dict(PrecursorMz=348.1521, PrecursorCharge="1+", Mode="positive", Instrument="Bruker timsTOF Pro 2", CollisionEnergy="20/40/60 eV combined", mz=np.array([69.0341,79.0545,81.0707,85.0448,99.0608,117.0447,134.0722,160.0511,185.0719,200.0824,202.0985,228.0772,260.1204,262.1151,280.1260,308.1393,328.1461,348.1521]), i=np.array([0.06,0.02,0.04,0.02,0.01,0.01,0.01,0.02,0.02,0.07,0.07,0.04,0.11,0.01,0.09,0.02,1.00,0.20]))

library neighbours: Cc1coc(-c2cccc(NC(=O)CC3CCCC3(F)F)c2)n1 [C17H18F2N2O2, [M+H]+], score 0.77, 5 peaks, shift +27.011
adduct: [M+H]+
formula: C18H19F2N3O2
fragments: 328.1461 C18H19FN3O2+; 280.1260 C14H16F2N3O+; 200.0824 C11H10N3O+
rdbe: 10
smiles: O=C(CC1CCCC1(F)F)Nc1cccc(-c2noc(C3CC3)n2)c1
